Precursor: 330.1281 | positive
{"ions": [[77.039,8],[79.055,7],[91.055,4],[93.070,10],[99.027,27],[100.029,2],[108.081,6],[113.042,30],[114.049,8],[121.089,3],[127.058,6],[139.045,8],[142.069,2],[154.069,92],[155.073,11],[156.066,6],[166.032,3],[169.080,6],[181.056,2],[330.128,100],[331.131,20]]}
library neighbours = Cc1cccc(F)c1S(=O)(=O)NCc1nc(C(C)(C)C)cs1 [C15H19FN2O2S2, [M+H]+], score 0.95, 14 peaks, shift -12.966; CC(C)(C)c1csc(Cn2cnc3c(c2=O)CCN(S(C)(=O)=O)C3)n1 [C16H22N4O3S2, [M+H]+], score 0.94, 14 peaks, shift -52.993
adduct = [M+H]+
neutral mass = 329.1198
candidate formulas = C12H22F2NO5P (+1.4 ppm), C17H19N3O2S (+3.1 ppm), C11H21F2N3O4S (-3.8 ppm), C13H23Cl2F2N3 (-8.8 ppm); 53 CHNOPSFCl formulas within 10 ppm
formula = C17H19N3O2S
precursor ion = C17H20N3O2S+
groups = amide, nitrile, benzene ring, thiazole
smiles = CC(C)(C)c1csc(CNC(=O)COc2ccccc2C#N)n1
instrument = Bruker timsTOF Pro 2
collision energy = stepped 20/40/60 eV
ccs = 175.6
